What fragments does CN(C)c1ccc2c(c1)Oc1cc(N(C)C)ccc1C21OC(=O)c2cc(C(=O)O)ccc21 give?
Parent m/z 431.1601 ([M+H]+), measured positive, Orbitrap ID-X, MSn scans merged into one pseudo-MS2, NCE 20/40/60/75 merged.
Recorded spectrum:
342.1123, 3 [C22H16NO3+]
371.1390, 6 [C23H19N2O3+]
387.1102, 7 [C23H17NO5+]
387.1703, 2 [C24H23N2O3+]
388.1180, 3 [C23H18NO5+]
399.0981, 5
415.1290, 66 [C24H19N2O5+]
431.1602, 100 [C25H23N2O5+]
